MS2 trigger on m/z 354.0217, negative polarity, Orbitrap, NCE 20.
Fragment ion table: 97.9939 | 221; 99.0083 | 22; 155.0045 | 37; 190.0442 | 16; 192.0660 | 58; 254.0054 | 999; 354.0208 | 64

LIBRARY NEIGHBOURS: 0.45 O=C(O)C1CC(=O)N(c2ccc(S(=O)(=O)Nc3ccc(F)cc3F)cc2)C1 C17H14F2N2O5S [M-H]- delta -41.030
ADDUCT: [M-H]-
CANDIDATE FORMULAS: C13H13N3O5S2 (-1.9 ppm), C15H14ClNO5S (+2.4 ppm), C21H6FNO4 (+2.5 ppm), C13H11ClFN5O2S (-4.6 ppm); 65 CHNOPSFCl formulas within 5 ppm
FORMULA: C13H13N3O5S2
FRAGMENTS: 254.0054 C9H8N3O2S2-; 192.0660 C10H10NO3-; 97.9939 C3H2N2S-
SMILES: O=C(O)CCC(=O)Nc1ccc(S(=O)(=O)Nc2nccs2)cc1
NAME: succinylsulfathiazole
